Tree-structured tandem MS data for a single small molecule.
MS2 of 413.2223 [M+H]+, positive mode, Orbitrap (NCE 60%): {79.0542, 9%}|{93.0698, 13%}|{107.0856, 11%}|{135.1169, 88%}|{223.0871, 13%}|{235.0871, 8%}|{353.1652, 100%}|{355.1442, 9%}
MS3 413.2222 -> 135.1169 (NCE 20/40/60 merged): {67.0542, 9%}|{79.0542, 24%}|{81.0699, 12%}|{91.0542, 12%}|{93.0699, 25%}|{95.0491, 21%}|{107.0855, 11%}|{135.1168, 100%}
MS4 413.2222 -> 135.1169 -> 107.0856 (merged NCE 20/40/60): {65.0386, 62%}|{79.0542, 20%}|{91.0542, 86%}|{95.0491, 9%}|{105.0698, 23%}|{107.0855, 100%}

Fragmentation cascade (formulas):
C27H29N2O2+ -(C17H14N2O2)-> C10H15+ -(C2H4)-> C8H11+
{"formula": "C27H28N2O2", "smiles": "CC(C)Oc1ccc(-n2cnc3cc(C=Cc4ccc(C(C)(C)O)cc4)ccc32)cc1", "name": "(E)-LHF-535"}
